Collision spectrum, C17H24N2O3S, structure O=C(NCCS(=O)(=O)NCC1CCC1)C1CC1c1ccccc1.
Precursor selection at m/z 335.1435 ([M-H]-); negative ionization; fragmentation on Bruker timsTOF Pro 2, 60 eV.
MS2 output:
63.9621 100 O2S-
64.9705 56 HO2S-
78.9861 54 CH3O2S-
91.9808 23 CH2NO2S-
93.0016 8 C2H5O2S-
102.0018 70 C3H4NOS-
134.0271 32 C4H8NO2S-
147.0365 78 C5H9NO2S-
148.0440 34 C5H10NO2S-
162.0592 26 C6H12NO2S-
Collision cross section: 185.6
